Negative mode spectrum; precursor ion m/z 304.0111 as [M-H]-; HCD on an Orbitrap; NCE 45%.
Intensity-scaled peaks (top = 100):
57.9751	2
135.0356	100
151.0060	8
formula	C14H9ClFN3S
smiles	c1(-c2ccc(Cl)cc2)nnc(Nc2ccc(F)cc2)s1
